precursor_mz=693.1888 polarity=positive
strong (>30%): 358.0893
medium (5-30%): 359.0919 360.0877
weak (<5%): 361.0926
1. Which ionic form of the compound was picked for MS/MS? [2M+Na]+
2. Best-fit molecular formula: C17H18FNO3S
3. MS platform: Bruker timsTOF Pro 2
4. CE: 20 eV
5. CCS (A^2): 246.6
